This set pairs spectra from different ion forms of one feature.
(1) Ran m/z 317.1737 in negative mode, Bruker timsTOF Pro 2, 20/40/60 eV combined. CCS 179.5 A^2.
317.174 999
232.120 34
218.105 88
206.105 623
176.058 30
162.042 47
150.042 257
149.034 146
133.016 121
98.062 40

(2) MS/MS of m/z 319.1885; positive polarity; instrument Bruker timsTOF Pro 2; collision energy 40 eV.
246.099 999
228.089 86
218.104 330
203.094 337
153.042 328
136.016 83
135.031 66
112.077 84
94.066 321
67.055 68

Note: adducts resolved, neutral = 318.1810 from 317.1737 as [M-H]-; 318.1812 from 319.1885 as [M+H]+.
formula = C15H22N6O2
fragments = from the [M+H]+ precursor, 246.099 C11H12N5O2+; 228.089 C11H10N5O+; 218.104 C10H12N5O+; 203.094 C10H11N4O+; 94.066 C6H8N+
name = 1-{1-tert-butyl-4-oxo-1H,4H,5H-pyrazolo[3,4-d]pyrimidin-6-yl}piperidine-3-carboxamide
smiles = CC(C)(C)n1ncc2c(=O)[nH]c(N3CCCC(C(N)=O)C3)nc21
